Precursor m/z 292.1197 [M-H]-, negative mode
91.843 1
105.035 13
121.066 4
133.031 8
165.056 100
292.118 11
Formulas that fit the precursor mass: C15H19NO5 (+2.2 ppm), C13H24FNOS2 (-4.6 ppm), C10H20ClN5O3 (+5.1 ppm), C14H20N3O2P (-8.0 ppm); 22 CHNOPSFCl formulas within 10 ppm
Determine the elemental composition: C15H19NO5
Notes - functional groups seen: carboxylic acid; amide; methoxy; benzene ring; morpholine
Write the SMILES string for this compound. COCc1ccccc1C(=O)N1CCOC(CC(=O)O)C1
MS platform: Bruker timsTOF Pro 2
CE: stepped 20/40/60 eV
Collision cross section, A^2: 178.2
